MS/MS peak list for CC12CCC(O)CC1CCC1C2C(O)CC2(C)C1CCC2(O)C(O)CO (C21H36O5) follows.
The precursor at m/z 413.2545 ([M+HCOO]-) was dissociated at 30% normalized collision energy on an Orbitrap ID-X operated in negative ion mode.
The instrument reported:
mz_values: [44.9977,367.2475]
intensity_values: [100,6]
annotation: [null,"C21H35O5-"]
